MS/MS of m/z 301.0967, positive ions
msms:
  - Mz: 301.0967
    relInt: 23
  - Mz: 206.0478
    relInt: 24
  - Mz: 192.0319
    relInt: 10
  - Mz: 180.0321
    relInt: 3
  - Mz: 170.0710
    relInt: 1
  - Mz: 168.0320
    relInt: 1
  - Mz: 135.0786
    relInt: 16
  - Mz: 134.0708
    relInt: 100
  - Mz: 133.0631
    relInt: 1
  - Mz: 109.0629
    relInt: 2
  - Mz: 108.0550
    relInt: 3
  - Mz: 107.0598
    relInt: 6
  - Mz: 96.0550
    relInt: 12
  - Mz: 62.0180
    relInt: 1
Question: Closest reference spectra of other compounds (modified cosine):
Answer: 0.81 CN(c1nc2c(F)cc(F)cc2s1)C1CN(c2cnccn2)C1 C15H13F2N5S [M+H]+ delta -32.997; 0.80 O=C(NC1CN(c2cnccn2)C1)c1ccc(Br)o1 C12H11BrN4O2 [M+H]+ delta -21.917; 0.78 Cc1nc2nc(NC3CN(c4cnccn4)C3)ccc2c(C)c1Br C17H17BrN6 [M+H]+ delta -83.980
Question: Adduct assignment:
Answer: [M+H]+
Question: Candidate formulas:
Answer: C11H22ClO5P (+0.3 ppm), C12H22Cl2O4 (-0.3 ppm), C11H13F5N2O2 (-1.0 ppm), C14H13ClN6 (+1.3 ppm); 25 CHNOPSFCl formulas within 5 ppm
Question: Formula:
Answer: C14H13ClN6
Question: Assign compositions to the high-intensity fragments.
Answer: 206.0478 C10H9ClN3+, 192.0319 C9H7ClN3+, 135.0786 C7H9N3+, 134.0708 C7H8N3+, 96.0550 C4H6N3+
Question: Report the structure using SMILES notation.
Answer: CN(c1ncc(C#N)cc1Cl)C1CN(c2cnccn2)C1
Question: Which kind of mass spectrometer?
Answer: Orbitrap ID-X
Question: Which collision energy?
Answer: NCE 30
